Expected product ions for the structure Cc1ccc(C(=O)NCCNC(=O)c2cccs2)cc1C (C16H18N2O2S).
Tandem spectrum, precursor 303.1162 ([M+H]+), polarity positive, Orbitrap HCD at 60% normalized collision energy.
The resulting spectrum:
# Big peaks, >30%
105.069 [C8H9+]; 133.064 [C9H9O+]
# Mid-size peaks, 5-30%
79.054; 110.989 [C5H3OS+]; 123.080; 133.076
# Small peaks, <5%
103.054 [C8H7+]; 153.048 [C7H9N2S+]
